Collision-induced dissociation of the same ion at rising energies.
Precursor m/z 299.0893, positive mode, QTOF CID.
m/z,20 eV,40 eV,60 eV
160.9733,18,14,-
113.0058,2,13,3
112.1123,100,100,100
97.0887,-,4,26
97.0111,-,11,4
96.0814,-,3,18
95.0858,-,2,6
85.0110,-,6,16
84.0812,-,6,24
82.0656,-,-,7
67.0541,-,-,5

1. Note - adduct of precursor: [M+H]+
2. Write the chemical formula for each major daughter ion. 160.9733 C5H5O2S2+, 112.1123 C7H14N+, 97.0887 C6H11N+, 97.0111 C5H5S+, 96.0814 C6H10N+, 85.0110 C4H5S+, 84.0812 C5H10N+
3. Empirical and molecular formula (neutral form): C13H18N2O2S2
4. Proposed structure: c1(S(=O)(=O)N2CCCC(C)(C)C2C#N)cc(C)cs1
5. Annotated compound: 3,3-dimethyl-1-[(4-methylthiophen-2-yl)sulfonyl]piperidine-2-carbonitrile
